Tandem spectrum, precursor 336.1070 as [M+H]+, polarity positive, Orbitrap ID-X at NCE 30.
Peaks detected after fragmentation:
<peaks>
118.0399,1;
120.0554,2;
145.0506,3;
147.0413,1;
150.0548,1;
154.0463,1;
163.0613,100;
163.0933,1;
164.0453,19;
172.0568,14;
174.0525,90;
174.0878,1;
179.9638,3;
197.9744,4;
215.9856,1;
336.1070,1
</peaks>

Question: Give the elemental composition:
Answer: C15H12F3N5O
Question: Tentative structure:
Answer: CC(NC(=O)c1ccnc2ccnn12)c1ccc(C(F)(F)F)nc1
